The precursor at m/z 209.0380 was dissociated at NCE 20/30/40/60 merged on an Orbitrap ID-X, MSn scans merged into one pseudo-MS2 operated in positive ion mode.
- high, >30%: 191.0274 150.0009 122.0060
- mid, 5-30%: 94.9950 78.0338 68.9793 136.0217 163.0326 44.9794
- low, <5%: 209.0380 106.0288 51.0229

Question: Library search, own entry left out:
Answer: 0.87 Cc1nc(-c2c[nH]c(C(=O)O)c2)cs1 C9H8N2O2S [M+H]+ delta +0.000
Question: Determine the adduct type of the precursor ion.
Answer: [M+H]+
Question: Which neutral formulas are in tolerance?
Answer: C9H8N2O2S (+0.4 ppm), C7H2F2N6 (-0.9 ppm), C9H5F5 (-2.0 ppm); 5 CHNOPSFCl formulas within 5 ppm
Question: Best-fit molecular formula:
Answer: C9H8N2O2S
Question: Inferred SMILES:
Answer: Cc1nc(-c2c[nH]cc2C(=O)O)cs1
